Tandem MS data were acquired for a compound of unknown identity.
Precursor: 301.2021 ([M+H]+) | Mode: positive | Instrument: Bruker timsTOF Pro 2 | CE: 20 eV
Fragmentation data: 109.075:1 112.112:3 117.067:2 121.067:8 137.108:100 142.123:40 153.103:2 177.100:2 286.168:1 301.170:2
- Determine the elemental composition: C17H24N4O
- Proposed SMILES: N(C)(Cc1cn(C)nc1C(C)C)C(=O)C(N)c1ccccc1
